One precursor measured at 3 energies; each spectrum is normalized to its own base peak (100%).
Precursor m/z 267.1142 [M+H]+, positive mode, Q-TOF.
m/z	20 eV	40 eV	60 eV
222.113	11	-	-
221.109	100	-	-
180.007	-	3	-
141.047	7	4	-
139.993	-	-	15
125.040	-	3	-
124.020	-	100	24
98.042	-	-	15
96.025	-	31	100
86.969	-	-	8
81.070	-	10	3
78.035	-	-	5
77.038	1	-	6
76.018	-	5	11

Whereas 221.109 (C12H14FN2O+) is the most intense fragment under gentle conditions, 96.025 (C5H3FN+) prevails under harsh ones.
Formula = C13H15FN2O3
Smiles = O=C(NC1(C(=O)O)CCCCC1)c1ccncc1F
